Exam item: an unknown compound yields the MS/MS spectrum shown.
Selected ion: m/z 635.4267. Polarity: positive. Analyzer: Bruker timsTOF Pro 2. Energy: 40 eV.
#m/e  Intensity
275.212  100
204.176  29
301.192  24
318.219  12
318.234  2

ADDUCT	[2M+H]+
FORMULA	C18H27N3O2
GROUPS	amide; urea; benzene ring; pyrrolidine
SMILES	CC(NC(N)=O)C(=O)N1CCC(Cc2ccc(C(C)C)cc2)C1
